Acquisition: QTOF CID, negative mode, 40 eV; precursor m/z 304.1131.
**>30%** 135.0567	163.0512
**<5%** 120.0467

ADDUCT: [M-H]-
PRECURSOR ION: C15H18N3O2S-
FORMULA: C15H19N3O2S
RDBE: 8
SMILES: CCN(Cc1cccs1)C(=O)Cc1c(C)nc(C)[nH]c1=O
